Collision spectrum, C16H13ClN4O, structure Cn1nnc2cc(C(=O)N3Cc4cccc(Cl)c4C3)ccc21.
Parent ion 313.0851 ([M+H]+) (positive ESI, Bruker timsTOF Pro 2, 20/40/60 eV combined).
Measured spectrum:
productMz = [77.0388,104.0497,117.0576,132.0475,133.0638,162.0664,234.0791,313.0851];
intensity = [11,11,15,20,33,18,13,100];
assignment = ["C6H5+","C7H6N+","C8H7N+","","","C8H8N3O+","","C16H14ClN4O+"]
CCS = 177.4
